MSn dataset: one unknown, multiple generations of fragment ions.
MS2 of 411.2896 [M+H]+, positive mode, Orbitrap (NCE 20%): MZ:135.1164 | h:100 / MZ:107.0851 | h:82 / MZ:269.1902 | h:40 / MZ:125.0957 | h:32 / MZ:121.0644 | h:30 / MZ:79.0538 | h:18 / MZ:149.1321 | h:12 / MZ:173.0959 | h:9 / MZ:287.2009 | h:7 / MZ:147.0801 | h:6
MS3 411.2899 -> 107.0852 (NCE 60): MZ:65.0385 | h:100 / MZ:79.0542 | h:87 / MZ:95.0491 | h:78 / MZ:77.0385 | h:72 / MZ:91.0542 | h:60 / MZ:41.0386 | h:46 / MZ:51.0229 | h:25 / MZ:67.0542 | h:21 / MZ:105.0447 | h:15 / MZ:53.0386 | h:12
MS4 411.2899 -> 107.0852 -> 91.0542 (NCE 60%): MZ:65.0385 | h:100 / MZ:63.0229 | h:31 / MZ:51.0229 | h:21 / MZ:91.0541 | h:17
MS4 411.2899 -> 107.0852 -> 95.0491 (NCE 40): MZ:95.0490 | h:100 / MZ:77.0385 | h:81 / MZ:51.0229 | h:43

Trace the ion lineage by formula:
C27H39O3+ -(C19H28O3)-> C8H11+ -(CH4)-> C7H7+
Formula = C27H38O3
Class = Lipids and lipid-like molecules > Steroids and steroid derivatives > Steroid esters
Name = Boldenone Cypionate
Smiles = CC12C=CC(=O)C=C1CCC1C2CCC2(C)C(OC(=O)CCC3CCCC3)CCC12
